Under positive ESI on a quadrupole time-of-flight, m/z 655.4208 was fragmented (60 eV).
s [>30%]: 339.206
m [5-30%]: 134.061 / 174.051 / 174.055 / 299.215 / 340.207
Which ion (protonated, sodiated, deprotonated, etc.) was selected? [2M+Na]+. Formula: C19H28N2O2. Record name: 2-[1-(5,6-dimethylpyridine-2-carbonyl)pyrrolidin-2-yl]-4-methylcyclohexan-1-ol. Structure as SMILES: Cc1ccc(C(=O)N2CCCC2C2CC(C)CCC2O)nc1C.
